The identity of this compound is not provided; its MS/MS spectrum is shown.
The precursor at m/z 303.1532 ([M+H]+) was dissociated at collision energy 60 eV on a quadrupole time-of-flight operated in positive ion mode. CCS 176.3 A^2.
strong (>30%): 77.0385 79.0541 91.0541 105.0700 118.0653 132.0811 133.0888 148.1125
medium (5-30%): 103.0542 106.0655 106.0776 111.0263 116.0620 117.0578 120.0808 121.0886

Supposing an [M+H]+ ion, M works out to 303.1532 - 1.0073 = 302.1459 Da.
Taking C17H22N2OS from the 34 candidates at 10 ppm (+2.1 ppm error, RDBE 8).
Peak-by-peak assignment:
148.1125 C10H14N+, loss of C7H9NOS
133.0888 C9H11N+, loss of C8H12NOS
132.0811 C9H10N+, loss of C8H13NOS
118.0653 C8H8N+, loss of C9H15NOS
106.0776 C8H10+, loss of C9H13N2OS
105.0700 C8H9+, loss of C9H14N2OS
103.0542 C8H7+, loss of C9H16N2OS
91.0541 C7H7+, loss of C10H16N2OS
77.0385 C6H5+, loss of C11H18N2OS; phenyl
Annotated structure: 2-[(3,5-dimethylphenyl)amino]-N-[2-(thiophen-2-yl)ethyl]propanamide (C17H22N2OS), C(C)(Nc1cc(C)cc(C)c1)C(=O)NCCc1cccs1
